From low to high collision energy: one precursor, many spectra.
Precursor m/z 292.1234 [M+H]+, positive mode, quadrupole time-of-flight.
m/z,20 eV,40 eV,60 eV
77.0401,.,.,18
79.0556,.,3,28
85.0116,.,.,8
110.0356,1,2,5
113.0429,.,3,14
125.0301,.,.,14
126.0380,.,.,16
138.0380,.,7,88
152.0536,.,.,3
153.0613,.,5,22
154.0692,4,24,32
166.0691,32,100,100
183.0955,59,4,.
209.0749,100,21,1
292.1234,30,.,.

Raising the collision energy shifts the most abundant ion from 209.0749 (C10H13N2OS+) to 166.0691 (C9H12NS+).
Molecular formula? C13H17N5OS. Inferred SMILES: O=C(NCCc1nc2c(s1)CCCC2)Nc1cn[nH]c1.
